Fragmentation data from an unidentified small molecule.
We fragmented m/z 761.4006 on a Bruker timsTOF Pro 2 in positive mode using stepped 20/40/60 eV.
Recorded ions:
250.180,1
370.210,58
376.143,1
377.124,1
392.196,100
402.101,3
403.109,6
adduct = [2M+Na]+
precursor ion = C42H54N6NaO6+
formula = C21H27N3O3
name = 1-[(2R,4S)-4-methoxy-2-(5-methyl-1,3,4-oxadiazol-2-yl)pyrrolidin-1-yl]-4-[4-(propan-2-yl)phenyl]but-3-en-1-one
smiles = COC1CC(c2nnc(C)o2)N(C(=O)CC=Cc2ccc(C(C)C)cc2)C1
